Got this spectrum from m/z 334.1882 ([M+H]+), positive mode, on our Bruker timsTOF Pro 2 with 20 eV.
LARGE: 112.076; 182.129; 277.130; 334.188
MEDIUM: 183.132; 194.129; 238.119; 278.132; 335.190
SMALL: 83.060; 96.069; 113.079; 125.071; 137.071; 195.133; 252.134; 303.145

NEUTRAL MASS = 333.1801
FORMULA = C16H23N5O3
RDBE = 8
SMILES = CCc1ocnc1C(=O)NCC1OCCN(C)C1c1cncn1C
NAME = 5-ethyl-N-{[(2S,3S)-4-methyl-3-(1-methyl-1H-imidazol-5-yl)morpholin-2-yl]methyl}-1,3-oxazole-4-carboxamide
